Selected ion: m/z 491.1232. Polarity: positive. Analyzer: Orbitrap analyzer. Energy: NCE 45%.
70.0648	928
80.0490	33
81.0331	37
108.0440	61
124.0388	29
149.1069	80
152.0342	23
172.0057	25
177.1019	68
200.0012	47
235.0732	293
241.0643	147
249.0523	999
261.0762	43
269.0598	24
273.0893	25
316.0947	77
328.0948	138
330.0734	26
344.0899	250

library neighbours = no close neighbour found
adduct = [M+H]+
formula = C24H21F3N2O4S
fragments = 328.0948 C19H13F3NO+; 249.0523 C14H8F3O+; 241.0643 C10H13N2O3S+; 235.0732 C14H10F3+; 70.0648 C4H8N+
diagnostic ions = 70.0648 = pyrrolinium (proline/pyrrolidine immonium)
groups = ketone; sulfonamide; benzene ring; pyridine; pyrrolidine; trifluoromethyl
name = TBOPP
smiles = O=C(Cn1cc(S(=O)(=O)N2CCCC2)ccc1=O)c1ccc(-c2cccc(C(F)(F)F)c2)cc1
